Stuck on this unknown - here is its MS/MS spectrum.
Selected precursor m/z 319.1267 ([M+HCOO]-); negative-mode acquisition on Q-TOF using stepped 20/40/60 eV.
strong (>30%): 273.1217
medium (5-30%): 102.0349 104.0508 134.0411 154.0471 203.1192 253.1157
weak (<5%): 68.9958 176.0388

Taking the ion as [M+HCOO]-, the neutral mass is 319.1267 - 44.9982 = 274.1285 Da.
formula_candidates=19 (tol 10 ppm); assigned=C13H17F3N2O; error=-2.9 ppm; rdbe=5
Major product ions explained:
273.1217 C13H16F3N2O-, loss of formic acid from the adduct (CH2O2)
203.1192 C12H15N2O-, loss of C2H3F3O2
154.0471 C8H6F2N-, loss of C6H12FNO3
134.0411 C8H5FN-, loss of C6H13F2NO3
102.0349 C7H4N-, loss of C7H14F3NO3
Best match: 3-(butan-2-yl)-1-(2,2,2-trifluoro-1-phenylethyl)urea (C13H17F3N2O), SMILES C(NC(=O)NC(C)CC)(c1ccccc1)C(F)(F)F
